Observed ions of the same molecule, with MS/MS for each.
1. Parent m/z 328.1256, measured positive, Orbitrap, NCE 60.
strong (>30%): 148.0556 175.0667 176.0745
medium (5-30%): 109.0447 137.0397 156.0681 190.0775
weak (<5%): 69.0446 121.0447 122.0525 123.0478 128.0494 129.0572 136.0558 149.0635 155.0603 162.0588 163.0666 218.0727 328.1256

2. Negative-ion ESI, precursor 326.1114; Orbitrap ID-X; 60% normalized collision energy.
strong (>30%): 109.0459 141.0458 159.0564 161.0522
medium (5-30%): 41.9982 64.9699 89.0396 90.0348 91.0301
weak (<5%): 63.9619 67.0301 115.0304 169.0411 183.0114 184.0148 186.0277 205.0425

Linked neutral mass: 327.1183 from 328.1256 as [M+H]+; 327.1187 from 326.1114 as [M-H]-
1. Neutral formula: C18H15F2N3O
2. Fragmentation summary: from the [M-H]- precursor, 161.0522 C9H6FN2-, 141.0458 C9H5N2-, 109.0459 C7H6F-, 89.0396 C7H5-, 41.9982 CNO-
3. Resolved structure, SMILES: Cc1ccc(F)cc1C(=O)NCc1ccc(-n2ccnc2)c(F)c1
